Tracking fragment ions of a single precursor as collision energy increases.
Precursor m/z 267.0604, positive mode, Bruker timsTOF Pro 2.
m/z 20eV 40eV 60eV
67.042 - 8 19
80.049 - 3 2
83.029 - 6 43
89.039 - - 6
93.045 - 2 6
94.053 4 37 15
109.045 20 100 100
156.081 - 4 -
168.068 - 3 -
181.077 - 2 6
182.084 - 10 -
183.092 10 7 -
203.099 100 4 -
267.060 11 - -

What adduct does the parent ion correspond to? [M+H]+. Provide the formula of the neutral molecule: C12H11FN2O2S. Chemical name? 1-(4-fluorophenyl)-N-(pyridin-3-yl)methanesulfonamide. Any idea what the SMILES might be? C(c1ccc(F)cc1)S(=O)(=O)Nc1cccnc1.
